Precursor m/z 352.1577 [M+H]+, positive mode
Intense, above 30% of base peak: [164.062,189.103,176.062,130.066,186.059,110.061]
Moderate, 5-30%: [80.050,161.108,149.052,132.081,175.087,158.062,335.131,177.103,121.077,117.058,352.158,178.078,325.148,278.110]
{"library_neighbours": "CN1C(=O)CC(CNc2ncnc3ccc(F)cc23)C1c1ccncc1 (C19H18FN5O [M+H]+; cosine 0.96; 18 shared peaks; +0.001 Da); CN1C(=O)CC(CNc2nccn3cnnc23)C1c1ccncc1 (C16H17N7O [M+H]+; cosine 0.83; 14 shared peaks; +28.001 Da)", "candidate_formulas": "C19H18FN5O (+2.5 ppm), C11H19F6N5O (+3.0 ppm), C17H28Cl2FNO (-7.9 ppm); 53 CHNOPSFCl formulas within 10 ppm", "formula": "C19H18FN5O", "fragments": "189.103 C11H13N2O+, 176.062 C9H7FN3+, 164.062 C8H7FN3+", "rdbe": "13", "groups": "lactam, benzene ring, pyridine, pyrimidine, aryl fluoride", "smiles": "c1ccc(F)c2c(NCC3CC(=O)N(C)C3c3ccncc3)ncnc12", "name": "(4S,5R)-4-{[(5-fluoroquinazolin-4-yl)amino]methyl}-1-methyl-5-(pyridin-4-yl)pyrrolidin-2-one", "instrument": "Bruker timsTOF Pro 2", "collision_energy": "40 eV", "ccs": "180.7"}
